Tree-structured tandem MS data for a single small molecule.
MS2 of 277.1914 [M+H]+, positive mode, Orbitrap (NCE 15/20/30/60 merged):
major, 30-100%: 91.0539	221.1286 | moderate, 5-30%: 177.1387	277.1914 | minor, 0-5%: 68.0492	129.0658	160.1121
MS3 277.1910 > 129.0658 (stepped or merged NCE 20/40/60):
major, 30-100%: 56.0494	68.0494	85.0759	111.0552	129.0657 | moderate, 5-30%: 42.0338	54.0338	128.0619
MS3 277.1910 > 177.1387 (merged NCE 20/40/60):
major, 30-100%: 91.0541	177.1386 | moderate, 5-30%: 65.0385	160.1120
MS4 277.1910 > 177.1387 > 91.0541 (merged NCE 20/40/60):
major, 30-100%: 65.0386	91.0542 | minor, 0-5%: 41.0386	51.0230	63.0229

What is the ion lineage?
C16H25N2O2+ -(C11H16)-> C5H9N2O2+
C16H25N2O2+ -(C5H8O2)-> C11H17N2+ -(C4H10N2)-> C7H7+
FORMULA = C16H24N2O2
SMILES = c1cccc(CN2CCC(NC(=O)OC(C)(C)C)C2)c1
